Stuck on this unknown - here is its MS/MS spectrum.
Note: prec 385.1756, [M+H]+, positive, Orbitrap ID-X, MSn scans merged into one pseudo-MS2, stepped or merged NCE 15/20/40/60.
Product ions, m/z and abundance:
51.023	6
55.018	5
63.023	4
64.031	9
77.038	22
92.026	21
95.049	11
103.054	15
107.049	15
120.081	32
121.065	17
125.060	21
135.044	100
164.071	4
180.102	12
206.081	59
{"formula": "C21H24N2O5", "groups": "ester; amide; methoxy; benzene ring", "smiles": "COC(=O)C(Cc1ccccc1)NC(=O)CCNC(=O)c1cccc(OC)c1"}
